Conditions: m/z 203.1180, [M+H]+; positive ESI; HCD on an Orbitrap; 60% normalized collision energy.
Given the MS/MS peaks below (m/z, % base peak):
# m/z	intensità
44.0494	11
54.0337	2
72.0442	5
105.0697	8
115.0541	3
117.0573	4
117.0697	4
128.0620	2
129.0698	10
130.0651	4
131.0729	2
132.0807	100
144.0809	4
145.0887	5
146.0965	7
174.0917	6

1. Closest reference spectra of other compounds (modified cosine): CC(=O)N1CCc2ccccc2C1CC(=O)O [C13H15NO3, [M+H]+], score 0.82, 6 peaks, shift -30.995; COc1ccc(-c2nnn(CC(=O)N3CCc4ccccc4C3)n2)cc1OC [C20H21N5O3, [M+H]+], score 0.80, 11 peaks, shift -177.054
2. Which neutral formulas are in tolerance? C12H14N2O (+0.5 ppm)
3. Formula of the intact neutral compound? C12H14N2O
4. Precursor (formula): C12H15N2O+
5. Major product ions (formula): 174.0917 C11H12NO+; 146.0965 C10H12N+; 145.0887 C10H11N+; 132.0807 C9H10N+; 129.0698 C10H9+; 105.0697 C8H9+; 72.0442 C3H6NO+; 44.0494 C2H6N+
6. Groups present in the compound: lactam, secondary amine, benzene ring, piperazine
7. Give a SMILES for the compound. O=C1CNCC2c3ccccc3CCN12
8. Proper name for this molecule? L-Praziquanamine
